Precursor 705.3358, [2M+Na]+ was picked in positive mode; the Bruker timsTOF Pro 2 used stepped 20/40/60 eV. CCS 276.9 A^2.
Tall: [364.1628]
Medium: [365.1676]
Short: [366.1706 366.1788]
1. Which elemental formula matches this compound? C19H23N3O3
2. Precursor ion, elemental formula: C38H46N6NaO6+
